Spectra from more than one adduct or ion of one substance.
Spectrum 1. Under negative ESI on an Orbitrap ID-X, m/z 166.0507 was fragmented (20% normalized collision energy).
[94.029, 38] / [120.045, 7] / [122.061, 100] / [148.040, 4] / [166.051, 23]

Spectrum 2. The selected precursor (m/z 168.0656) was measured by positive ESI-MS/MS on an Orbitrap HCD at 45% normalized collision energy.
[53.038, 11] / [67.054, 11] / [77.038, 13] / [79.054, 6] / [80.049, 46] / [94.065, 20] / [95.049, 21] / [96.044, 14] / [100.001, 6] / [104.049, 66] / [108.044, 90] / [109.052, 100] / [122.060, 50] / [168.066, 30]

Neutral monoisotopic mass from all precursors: 167.0580 from 166.0507 as [M-H]-, 167.0583 from 168.0656 as [M+H]+.
formula	C8H9NO3
fragments	from the [M+H]+ precursor, 122.060 C7H8NO+; 109.052 C6H7NO+; 108.044 C6H6NO+; 104.049 C7H6N+; 80.049 C5H6N+
smiles	C(=O)(O)CCc1ccc(=O)[nH]c1
